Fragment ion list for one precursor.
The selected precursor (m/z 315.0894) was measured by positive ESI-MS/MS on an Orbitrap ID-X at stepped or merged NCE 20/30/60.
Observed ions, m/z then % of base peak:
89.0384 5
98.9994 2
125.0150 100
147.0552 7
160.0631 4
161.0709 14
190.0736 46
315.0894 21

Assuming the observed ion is [M+H]+, M is 315.0894 - 1.0073 = 314.0821 Da.
Of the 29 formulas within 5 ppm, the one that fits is C17H15ClN2O2 (-0.3 ppm, RDBE 11).
Consistent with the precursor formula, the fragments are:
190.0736 C10H10N2O2+, loss of C7H6Cl
161.0709 C9H9N2O+, loss of C8H7ClO
160.0631 C9H8N2O+, loss of C8H8ClO
147.0552 C8H7N2O+, loss of C9H9ClO
125.0150 C7H6Cl+, loss of C10H10N2O2; chlorobenzyl
89.0384 C7H5+, loss of C10H11ClN2O2
ID: c1cc2cc(OC)cc(N)c2nc1OCc1cccc(Cl)c1  FORMULA: C17H15ClN2O2
